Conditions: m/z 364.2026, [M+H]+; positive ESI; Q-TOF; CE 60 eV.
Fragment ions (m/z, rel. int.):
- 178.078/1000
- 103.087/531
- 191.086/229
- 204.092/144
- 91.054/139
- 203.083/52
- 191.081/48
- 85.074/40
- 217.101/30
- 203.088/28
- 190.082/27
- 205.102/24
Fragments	204.092 C16H12+; 191.086 C15H11+; 191.081 C10H11N2O2+; 178.078 C14H10+; 103.087 C4H11N2O+; 91.054 C7H7+
Diagnostic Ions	91.054 = benzyl/tropylium
Formula	C22H25N3O2
Groups	amide, urea, benzene ring
Smiles	CCNC(=O)CNC(=O)NCC1CC2c3ccccc3C1c1ccccc12
